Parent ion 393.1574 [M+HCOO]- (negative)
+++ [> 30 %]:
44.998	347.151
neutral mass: 348.1586
formula: C20H20N4O2
neutral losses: CH2O2 (formic acid from the adduct) to 347.151
smiles: O=C(NC1CC(Cn2cccn2)C1)c1ccc(Oc2cccnc2)cc1
instrument: Orbitrap ID-X
collision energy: 15% (normalized)
